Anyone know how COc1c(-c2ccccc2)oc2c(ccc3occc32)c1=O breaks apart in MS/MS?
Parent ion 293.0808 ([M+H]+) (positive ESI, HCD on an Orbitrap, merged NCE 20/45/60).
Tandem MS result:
105.033	2
194.072	4
221.060	8
249.055	3
250.062	8
277.049	68
278.057	39
293.081	100
